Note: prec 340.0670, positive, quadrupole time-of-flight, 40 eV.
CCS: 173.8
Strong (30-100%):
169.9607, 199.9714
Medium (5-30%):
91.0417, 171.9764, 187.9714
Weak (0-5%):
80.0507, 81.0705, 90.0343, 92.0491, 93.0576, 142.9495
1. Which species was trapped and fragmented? [M+H]+
2. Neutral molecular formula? C14H18BrN3O2
3. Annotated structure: COc1ncc(Br)cc1CNC(=O)NCC1CC=CC1
